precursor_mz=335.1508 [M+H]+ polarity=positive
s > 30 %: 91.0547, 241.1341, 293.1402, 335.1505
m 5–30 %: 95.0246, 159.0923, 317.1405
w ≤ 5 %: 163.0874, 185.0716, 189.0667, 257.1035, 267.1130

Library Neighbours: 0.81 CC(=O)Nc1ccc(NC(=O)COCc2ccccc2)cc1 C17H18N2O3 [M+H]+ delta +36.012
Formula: C19H18N4O2
Fragments: 293.1402 C17H17N4O+, 159.0923 C10H11N2+, 91.0547 C7H7+
Smiles: CC(=O)Nc1cccc(NC(=O)c2cnn(Cc3ccccc3)c2)c1
Name: 1-benzyl-N-(3-acetamidophenyl)-1H-pyrazole-4-carboxamide
Instrument: Bruker timsTOF Pro 2
Collision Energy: 20 eV
Ccs: 177.8
